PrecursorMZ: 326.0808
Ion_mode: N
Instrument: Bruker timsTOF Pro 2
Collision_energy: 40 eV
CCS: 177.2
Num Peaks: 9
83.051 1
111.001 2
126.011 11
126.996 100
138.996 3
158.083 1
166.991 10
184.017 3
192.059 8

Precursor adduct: [M-H]-
Interpreted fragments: 192.059 C11H11ClN-; 184.017 C8H7ClNO2-; 166.991 C8H4ClO2-; 138.996 C7H4ClO-; 126.996 C6H4ClO-
m/z 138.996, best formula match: C7H4ClO-
Formula: C15H18ClNO5
Which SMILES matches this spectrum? COCC1(C(=O)O)CCN(C(=O)COc2ccc(Cl)cc2)C1
